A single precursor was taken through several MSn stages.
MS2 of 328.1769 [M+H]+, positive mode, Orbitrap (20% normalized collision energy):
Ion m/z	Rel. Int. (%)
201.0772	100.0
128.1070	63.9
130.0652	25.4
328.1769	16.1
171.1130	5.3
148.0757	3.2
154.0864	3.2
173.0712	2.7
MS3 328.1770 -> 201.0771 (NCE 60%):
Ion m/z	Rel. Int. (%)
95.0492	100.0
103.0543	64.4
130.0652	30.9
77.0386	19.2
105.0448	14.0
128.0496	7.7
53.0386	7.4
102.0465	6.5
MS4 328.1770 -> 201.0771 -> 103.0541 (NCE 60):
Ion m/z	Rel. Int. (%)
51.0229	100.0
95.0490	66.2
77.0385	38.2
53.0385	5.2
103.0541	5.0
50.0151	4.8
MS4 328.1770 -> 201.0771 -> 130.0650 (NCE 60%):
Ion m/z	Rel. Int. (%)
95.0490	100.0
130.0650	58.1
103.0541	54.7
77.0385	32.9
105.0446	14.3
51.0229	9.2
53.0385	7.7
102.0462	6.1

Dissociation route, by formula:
C17H22N5O2+ -(C7H13NO)-> C10H9N4O+
formula: C17H21N5O2
smiles: O=C(NCc1cn(-c2ccccc2)nn1)N1CCC2(CCOC2)C1
